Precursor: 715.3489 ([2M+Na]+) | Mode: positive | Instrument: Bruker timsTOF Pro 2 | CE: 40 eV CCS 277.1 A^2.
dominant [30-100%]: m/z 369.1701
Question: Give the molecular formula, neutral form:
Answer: C21H22N4O
